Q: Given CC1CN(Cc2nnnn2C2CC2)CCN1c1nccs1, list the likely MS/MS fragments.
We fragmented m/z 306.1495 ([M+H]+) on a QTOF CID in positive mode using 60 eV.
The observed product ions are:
[80.050:0.13(C5H6N+) 81.058:0.17(C5H7N+) 86.006:0.16(C3H4NS+) 94.065:0.23(C6H8N+) 96.081:0.25(C6H10N+) 100.009:0.15(C3H4N2S+) 100.022:0.44 101.018:0.25(C3H5N2S+) 113.017:0.14(C4H5N2S+) 114.038:0.13 125.017:0.20(C5H5N2S+) 127.033:1.00(C5H7N2S+) 139.033:0.22(C6H7N2S+) 141.049:0.46(C6H9N2S+) 166.044:0.15(C7H8N3S+) 167.065:0.13(C8H11N2S+)]
